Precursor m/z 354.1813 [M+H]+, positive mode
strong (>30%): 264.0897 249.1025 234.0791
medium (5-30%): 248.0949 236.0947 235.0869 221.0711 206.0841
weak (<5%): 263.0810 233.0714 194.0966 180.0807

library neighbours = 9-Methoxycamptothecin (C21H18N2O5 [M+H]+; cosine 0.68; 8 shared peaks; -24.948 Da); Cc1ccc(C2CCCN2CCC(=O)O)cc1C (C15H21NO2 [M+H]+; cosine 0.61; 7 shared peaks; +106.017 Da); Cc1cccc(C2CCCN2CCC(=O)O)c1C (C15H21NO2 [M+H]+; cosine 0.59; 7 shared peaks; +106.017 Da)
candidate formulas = C20H23N3O3 (+0.2 ppm), C18H25F2N3S (+0.8 ppm), C8H23F4N9S (+2.0 ppm), C14H24N7O2P (+3.2 ppm), C15H32ClN3S2 (+4.0 ppm); 24 CHNOPSFCl formulas within 5 ppm
formula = C20H23N3O3
fragments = 264.0897 C16H12N2O2+; 249.1025 C16H13N2O+; 236.0947 C15H12N2O+; 235.0869 C15H11N2O+; 234.0791 C15H10N2O+
class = Pyridines and derivatives / Phenylpyridines
smiles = COc1cc(-c2cn(C)c(=O)c3cnccc23)cc(OC)c1CN(C)C
instrument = Orbitrap ID-X
collision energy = NCE 60
